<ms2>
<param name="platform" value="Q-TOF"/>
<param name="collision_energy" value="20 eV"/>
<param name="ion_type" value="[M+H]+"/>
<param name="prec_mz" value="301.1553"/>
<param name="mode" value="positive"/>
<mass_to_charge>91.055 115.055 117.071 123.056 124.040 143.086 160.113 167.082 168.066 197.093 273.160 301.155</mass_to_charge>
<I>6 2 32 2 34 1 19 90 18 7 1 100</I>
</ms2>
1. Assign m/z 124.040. C6H6NO2+
2. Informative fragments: 91.055 = benzyl/tropylium
3. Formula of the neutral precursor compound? C17H20N2O3
4. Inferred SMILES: CCc1ocnc1C(=O)N1CCOC(Cc2ccccc2)C1
